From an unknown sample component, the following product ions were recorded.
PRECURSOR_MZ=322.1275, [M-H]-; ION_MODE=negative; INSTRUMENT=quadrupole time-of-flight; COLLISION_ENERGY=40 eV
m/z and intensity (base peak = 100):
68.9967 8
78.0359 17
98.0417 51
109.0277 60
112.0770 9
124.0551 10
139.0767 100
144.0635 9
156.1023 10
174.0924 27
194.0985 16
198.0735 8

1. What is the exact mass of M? 323.1344
2. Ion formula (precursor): C14H19F3NO4-
3. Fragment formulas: 198.0735 C10H10F2NO-, 174.0924 C11H12NO-, 156.1023 C8H14NO2-, 139.0767 C8H11O2-, 112.0770 C6H10NO-, 109.0277 C4H4F3-, 68.9967 CF3-
4. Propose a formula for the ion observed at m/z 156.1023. C8H14NO2-
5. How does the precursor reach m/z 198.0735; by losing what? C4H9FO3
6. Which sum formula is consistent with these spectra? C14H20F3NO4
7. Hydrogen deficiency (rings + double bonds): 4
8. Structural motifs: carboxylic acid, amide, pyrrolidine, trifluoromethyl
9. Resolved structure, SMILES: O=C(O)C1(C(F)(F)F)CCN(C(=O)C2C(C)OC(C)C2C)C1
10. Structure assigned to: 3-(trifluoromethyl)-1-(2,4,5-trimethyloxolane-3-carbonyl)pyrrolidine-3-carboxylic acid
